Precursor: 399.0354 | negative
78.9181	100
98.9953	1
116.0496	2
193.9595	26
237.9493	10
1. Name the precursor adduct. [M-H]-
2. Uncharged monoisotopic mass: 400.0423
3. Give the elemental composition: C19H17BrN2O3
4. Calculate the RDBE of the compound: 12
5. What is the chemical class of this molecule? Benzene and substituted derivatives / Benzoic acids and derivatives
6. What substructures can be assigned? ester; amide; methoxy; benzene ring; indole; aryl bromide
7. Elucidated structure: COC(=O)C(Cc1c[nH]c2ccccc12)NC(=O)c1ccc(Br)cc1
8. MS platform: Orbitrap ID-X
9. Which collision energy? 60% (normalized)
